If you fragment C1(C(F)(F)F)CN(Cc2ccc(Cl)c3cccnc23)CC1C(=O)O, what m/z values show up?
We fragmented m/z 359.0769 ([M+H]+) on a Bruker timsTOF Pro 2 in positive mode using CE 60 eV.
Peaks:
- intense, over 30%: 141.0579, 176.0267 [C10H7ClN+]
- moderate, 5 to 30%: 114.0467, 140.0499 [C10H6N+]
- faint, up to 5%: 149.0157, 150.0112
Ion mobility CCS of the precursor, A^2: 170.6
